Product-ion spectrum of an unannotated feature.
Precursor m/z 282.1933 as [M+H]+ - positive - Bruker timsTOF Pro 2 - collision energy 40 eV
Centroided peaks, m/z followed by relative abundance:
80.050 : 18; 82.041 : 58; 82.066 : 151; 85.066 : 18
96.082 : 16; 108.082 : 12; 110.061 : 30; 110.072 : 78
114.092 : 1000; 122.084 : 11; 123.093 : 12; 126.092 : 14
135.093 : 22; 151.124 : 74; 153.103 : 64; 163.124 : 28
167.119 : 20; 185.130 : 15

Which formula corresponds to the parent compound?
C13H23N5O2
Index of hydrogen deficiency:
5
Which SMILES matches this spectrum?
CCn1nncc1CN1CCCC1(COC)C(=O)NC
